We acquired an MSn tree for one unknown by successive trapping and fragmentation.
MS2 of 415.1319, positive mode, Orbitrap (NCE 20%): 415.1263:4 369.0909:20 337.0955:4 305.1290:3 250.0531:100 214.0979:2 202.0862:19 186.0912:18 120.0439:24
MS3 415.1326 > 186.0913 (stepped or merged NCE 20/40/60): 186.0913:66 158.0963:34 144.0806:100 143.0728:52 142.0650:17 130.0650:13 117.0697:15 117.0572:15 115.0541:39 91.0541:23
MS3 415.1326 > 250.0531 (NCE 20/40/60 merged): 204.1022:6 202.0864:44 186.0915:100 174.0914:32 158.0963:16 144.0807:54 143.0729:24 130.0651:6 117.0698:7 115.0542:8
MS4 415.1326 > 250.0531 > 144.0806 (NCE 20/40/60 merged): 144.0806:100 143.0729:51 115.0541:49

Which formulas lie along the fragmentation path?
C21H23N2O5S+ -(C9H11NO4S)-> C12H12NO+
C21H23N2O5S+ -(C9H11NO2)-> C12H12NO3S+ -(C2H2O3S)-> C10H10N+
- How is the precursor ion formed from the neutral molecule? [M+H]+
- Identify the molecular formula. C21H22N2O5S
- Candidate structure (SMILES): CCOC(=O)c1ccccc1NS(=O)(=O)c1cc2c3c(c1)CCC(=O)N3CCC2
